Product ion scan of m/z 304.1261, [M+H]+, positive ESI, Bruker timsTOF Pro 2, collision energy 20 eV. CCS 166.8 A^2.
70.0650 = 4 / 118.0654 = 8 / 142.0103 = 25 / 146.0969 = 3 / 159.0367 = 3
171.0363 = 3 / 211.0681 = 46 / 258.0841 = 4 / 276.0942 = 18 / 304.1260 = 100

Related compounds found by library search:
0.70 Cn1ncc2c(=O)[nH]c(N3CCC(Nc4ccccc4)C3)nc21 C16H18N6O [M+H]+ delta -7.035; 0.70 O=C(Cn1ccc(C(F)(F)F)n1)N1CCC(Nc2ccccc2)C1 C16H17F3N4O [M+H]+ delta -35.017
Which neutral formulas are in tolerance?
C16H15F2N3O (+1.7 ppm), C9H18N7O3P (-6.8 ppm), C10H18ClN7O2 (-7.3 ppm); 33 CHNOPSFCl formulas within 10 ppm
Give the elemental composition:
C16H15F2N3O
Which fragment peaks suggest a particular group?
70.0650 = pyrrolinium (proline/pyrrolidine immonium)
IHD?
10
Please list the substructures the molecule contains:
amide, aniline nitrogen, benzene ring, pyridine, pyrrolidine, aryl fluoride
Structure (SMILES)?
O=C(c1ncc(F)cc1F)N1CCC(Nc2ccccc2)C1
